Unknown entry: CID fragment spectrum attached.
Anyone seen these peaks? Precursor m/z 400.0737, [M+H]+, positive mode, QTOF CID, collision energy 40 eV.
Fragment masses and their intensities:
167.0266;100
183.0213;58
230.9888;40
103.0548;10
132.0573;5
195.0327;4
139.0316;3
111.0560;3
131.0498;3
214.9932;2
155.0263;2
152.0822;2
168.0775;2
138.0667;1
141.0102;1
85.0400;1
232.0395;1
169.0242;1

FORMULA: C16H18ClN3O5S
SMILES: Cc1nnc(C2CN(S(=O)(=O)c3cc(Cl)c4c(c3)CC(C)O4)CCO2)o1
